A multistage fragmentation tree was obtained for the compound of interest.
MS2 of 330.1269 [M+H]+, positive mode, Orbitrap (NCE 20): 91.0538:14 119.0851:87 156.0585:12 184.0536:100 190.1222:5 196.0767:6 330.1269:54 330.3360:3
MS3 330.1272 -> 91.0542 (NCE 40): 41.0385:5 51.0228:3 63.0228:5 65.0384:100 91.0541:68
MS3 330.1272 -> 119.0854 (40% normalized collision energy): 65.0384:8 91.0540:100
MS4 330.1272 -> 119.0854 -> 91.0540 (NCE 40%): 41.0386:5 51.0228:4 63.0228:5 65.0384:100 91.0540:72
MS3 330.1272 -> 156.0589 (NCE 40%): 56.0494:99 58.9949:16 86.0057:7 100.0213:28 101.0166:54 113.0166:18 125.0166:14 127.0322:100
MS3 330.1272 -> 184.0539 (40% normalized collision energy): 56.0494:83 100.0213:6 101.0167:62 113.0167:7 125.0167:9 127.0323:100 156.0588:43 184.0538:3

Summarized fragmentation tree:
C17H20N3O2S+ -(C10H13N3O2S)-> C7H7+
C17H20N3O2S+ -(C8H9N3O2S)-> C9H11+ -(C2H4)-> C7H7+
C17H20N3O2S+ -(C11H10O2)-> C6H10N3S+
C17H20N3O2S+ -(C10H10O)-> C7H10N3OS+
1. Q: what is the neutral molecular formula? C17H19N3O2S
2. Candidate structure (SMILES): CCC(C(=O)N1CCN(c2nccs2)C(=O)C1)c1ccccc1
